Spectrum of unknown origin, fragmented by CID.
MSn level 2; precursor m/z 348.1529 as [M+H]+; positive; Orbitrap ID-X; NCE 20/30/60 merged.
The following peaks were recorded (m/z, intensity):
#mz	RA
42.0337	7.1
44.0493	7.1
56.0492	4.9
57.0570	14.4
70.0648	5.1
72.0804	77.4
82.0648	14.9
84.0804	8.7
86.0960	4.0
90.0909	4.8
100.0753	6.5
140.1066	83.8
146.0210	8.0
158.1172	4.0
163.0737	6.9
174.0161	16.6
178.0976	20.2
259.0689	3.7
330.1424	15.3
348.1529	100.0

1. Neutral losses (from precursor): H2O (water) to 330.1424
2. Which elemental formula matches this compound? C15H20F3N3O3
3. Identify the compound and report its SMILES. CC1COCC(CO)(CNC(=O)c2ccnc(C(F)(F)F)c2)N1C
